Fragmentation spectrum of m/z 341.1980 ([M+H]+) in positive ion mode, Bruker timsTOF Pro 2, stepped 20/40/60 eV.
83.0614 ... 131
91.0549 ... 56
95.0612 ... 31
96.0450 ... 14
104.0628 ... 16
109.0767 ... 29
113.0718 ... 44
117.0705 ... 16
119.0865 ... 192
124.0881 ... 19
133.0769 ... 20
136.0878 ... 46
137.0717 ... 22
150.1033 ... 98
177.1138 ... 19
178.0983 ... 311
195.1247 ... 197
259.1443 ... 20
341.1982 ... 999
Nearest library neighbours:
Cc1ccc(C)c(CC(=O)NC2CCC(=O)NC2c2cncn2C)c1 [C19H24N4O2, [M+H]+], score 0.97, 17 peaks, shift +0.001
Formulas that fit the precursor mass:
C10H26FN8O2P (+2.0 ppm), C19H24N4O2 (+2.3 ppm), C16H25F5N2 (-9.0 ppm), C24H24N2 (-9.5 ppm); 37 CHNOPSFCl formulas within 10 ppm
Formula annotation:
C19H24N4O2
Hallmark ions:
91.0549 = benzyl/tropylium
Annotation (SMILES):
CCc1ccc(CC(=O)NC2CCC(=O)NC2c2cncn2C)cc1
